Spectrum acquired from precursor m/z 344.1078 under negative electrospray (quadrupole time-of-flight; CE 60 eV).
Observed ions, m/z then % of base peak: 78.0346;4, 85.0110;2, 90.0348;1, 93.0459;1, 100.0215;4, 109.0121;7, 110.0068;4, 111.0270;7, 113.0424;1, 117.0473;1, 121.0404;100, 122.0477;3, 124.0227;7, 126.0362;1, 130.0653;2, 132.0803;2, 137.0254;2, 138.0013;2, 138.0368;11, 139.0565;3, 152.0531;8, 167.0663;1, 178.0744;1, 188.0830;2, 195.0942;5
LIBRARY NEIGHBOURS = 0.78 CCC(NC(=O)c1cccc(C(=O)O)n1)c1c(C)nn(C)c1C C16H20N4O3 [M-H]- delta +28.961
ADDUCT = [M-H]-
NEUTRAL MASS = 345.1147
CANDIDATE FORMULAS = C17H19N3O3S (+1.1 ppm), C14H17F6NO2 (-3.7 ppm), C10H13F6N7 (+4.1 ppm), C14H18ClF2N5O (-5.0 ppm), C14H21Cl2N5O (+8.0 ppm); 72 CHNOPSFCl formulas within 10 ppm
FORMULA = C17H19N3O3S
FRAGMENTS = 152.0531 C8H10NS-, 138.0368 C7H8NS-, 121.0404 C6H5N2O-
GROUPS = carboxylic acid, amide, pyridine, thiazole
SMILES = O=C(O)c1ccc(C(=O)NCCCc2nc3c(s2)CCCC3)nc1
